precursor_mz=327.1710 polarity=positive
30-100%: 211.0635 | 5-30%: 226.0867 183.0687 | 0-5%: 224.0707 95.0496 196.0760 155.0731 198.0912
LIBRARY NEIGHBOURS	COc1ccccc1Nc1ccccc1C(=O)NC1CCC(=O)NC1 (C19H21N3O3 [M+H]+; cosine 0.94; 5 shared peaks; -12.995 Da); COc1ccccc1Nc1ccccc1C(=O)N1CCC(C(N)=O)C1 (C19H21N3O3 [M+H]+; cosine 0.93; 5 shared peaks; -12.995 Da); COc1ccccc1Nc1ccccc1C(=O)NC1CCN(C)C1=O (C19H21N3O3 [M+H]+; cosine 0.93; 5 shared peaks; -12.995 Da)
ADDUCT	[M+H]+
NEUTRAL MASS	326.1630
FORMULA	C19H22N2O3
SMILES	COc1ccccc1Nc1ccccc1C(=O)NC1CC(CO)C1
INSTRUMENT	Bruker timsTOF Pro 2
COLLISION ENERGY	40 eV
CCS	181.3
